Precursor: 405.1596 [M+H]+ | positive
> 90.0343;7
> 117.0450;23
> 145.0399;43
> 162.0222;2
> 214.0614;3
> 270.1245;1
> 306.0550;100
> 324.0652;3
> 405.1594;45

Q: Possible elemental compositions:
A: C11H23ClF6N6O (-0.7 ppm), C19H24N4O4S (+1.2 ppm), C12H27ClFN6O4P (+4.8 ppm), C16H30F2O5S2 (+5.1 ppm), C20H25N2O5P (+5.5 ppm); 147 CHNOPSFCl formulas within 10 ppm
Q: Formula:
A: C19H24N4O4S
Q: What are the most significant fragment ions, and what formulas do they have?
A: 306.0550 C13H12N3O4S+, 145.0399 C8H5N2O+, 117.0450 C7H5N2+
Q: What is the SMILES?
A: O=C(NC1CCS(=O)(=O)C1)c1nc(C(=O)N2CCCCCC2)c2ccccn12
Q: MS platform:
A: Bruker timsTOF Pro 2
Q: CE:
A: stepped 20/40/60 eV
Q: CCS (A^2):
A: 197.0
